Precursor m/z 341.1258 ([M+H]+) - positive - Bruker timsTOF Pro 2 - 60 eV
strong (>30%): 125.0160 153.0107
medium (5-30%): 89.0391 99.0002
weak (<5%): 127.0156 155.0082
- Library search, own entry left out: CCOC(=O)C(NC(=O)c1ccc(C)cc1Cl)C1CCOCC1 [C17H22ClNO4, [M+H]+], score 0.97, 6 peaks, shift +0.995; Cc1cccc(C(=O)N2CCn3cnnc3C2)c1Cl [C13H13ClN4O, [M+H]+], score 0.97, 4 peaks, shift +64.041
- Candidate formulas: C15H21N2O5P (-0.8 ppm), C16H21ClN2O4 (-1.4 ppm), C14H17F5N2O2 (-7.3 ppm), C12H25ClN4OS2 (+7.9 ppm); 73 CHNOPSFCl formulas within 10 ppm
- Formula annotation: C16H21ClN2O4
- The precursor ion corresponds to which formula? C16H22ClN2O4+
- Assign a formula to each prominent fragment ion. 153.0107 C8H6ClO+; 125.0160 C7H6Cl+; 89.0391 C7H5+
- List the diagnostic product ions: 125.0160 = chlorobenzyl
- Sum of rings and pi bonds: 7
- Please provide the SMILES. Cc1cc(Cl)ccc1C(=O)N1CCOC(CN(C)CC(=O)O)C1
